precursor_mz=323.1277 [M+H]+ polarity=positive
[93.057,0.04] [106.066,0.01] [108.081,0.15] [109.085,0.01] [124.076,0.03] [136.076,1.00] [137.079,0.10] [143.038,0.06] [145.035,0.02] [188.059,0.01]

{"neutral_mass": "322.1197", "formula": "C15H19ClN4O2", "fragments": "143.038 C6H8ClN2+, 136.076 C8H10NO+, 108.081 C7H10N+, 93.057 C6H7N+", "smiles": "Cc1cc(C)c(CNC(=O)Cn2nc(C)c(Cl)c2C)c(=O)[nH]1", "name": "2-(4-chloro-3,5-dimethyl-1H-pyrazol-1-yl)-N-[(4,6-dimethyl-2-oxo-1,2-dihydropyridin-3-yl)methyl]acetamide", "instrument": "Bruker timsTOF Pro 2", "collision_energy": "40 eV", "ccs": "175.9"}
